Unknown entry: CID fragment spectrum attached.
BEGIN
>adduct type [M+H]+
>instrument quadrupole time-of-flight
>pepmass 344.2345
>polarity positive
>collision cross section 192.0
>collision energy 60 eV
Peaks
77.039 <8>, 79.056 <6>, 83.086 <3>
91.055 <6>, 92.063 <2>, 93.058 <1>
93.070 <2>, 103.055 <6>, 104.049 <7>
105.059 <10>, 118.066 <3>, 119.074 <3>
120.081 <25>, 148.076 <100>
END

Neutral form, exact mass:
343.2260
What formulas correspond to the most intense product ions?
148.076 C9H10NO+; 120.081 C8H10N+; 105.059 C7H7N+; 104.049 C7H6N+; 103.055 C8H7+; 91.055 C7H7+; 79.056 C6H7+; 77.039 C6H5+
Any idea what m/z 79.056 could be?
C6H7+
Neutral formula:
C20H29N3O2
What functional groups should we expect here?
amide, aniline nitrogen, benzene ring, pyrrolidine
Putative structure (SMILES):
N(C)(C)c1ccc(C(=O)NC2CCN(C(=O)C3CCCCC3)C2)cc1
